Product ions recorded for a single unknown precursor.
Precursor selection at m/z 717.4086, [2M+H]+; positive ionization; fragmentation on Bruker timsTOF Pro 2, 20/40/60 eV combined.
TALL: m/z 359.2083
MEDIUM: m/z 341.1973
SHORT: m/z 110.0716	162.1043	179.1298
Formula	C19H26N4O3
Smiles	Cc1cccc(C)c1OCC(=O)NCC1CC(c2nncn2C)CC1O
